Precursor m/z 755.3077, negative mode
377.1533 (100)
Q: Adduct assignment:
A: [2M-H]-
Q: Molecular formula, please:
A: C22H22N2O4
Q: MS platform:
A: Bruker timsTOF Pro 2
Q: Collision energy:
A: 20 eV
Q: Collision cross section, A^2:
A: 274.8
